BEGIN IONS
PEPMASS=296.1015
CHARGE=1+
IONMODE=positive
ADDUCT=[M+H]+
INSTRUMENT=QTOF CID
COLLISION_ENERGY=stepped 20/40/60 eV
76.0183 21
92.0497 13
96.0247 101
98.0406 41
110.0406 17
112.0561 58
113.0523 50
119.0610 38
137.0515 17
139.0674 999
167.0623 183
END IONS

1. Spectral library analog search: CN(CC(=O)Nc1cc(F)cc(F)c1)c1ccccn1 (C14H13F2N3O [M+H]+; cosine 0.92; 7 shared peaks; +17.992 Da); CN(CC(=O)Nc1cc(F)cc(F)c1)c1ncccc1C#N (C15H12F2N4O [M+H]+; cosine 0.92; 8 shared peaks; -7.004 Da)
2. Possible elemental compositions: C11H22ClN3S2 (-0.5 ppm), C10H18ClN3O5 (+2.5 ppm), C14H12F3N3O (+3.3 ppm), C6H16F3N5O3S (+5.5 ppm), C7H9F4N9 (+8.5 ppm); 35 CHNOPSFCl formulas within 10 ppm
3. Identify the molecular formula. C14H12F3N3O
4. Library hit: N-(3,5-difluorophenyl)-2-[(3-fluoropyridin-2-yl)(methyl)amino]acetamide
5. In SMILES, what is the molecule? CN(CC(=O)Nc1cc(F)cc(F)c1)c1ncccc1F
